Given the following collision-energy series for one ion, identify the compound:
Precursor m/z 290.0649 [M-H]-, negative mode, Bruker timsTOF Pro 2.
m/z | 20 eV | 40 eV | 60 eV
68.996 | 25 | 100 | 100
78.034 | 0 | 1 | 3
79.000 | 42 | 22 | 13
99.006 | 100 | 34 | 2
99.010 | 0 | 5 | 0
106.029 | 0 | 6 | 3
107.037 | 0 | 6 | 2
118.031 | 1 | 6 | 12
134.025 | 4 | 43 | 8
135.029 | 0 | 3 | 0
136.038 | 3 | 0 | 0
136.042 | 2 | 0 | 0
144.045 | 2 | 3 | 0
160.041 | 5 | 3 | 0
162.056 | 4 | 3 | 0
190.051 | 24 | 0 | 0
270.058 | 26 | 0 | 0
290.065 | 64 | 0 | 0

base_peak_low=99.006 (C2H2F3O-); base_peak_high=68.996 (CF3-)
1. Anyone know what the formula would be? C12H12F3NO4
2. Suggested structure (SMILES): O=C(CCOCC(F)(F)F)Nc1ccc2c(c1)OCO2
3. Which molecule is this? N-(1,3-dioxaindan-5-yl)-3-(2,2,2-trifluoroethoxy)propanamide
